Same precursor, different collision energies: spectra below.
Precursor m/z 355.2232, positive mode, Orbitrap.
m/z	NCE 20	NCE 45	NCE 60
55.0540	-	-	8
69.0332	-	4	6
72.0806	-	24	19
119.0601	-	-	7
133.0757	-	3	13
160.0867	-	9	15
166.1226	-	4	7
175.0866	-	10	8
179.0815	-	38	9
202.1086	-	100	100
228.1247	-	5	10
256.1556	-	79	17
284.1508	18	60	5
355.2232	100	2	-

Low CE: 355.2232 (C19H27N6O+) most intense. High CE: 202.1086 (C10H12N5+) most intense.
1. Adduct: [M+H]+
2. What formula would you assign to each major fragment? 284.1508 C15H18N5O+, 256.1556 C14H18N5+, 228.1247 C12H14N5+, 202.1086 C10H12N5+, 160.0867 C9H10N3+, 133.0757 C8H9N2+, 72.0806 C4H10N+
3. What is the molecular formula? C19H26N6O
4. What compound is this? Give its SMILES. Cc1cc(C)n(-c2cncc(N3CCC(C(=O)N4CCCC4)CC3)n2)n1
